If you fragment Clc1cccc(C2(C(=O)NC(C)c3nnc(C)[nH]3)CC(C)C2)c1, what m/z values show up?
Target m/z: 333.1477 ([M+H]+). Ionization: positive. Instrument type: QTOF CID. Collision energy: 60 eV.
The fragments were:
above 30% of base peak: [129.071	125.016	128.063]
5-30%: [115.055	116.063	144.095	151.032	110.072	143.086	139.032	127.055]
below 5%: [137.016	164.038	142.078	103.054	89.039	141.071]
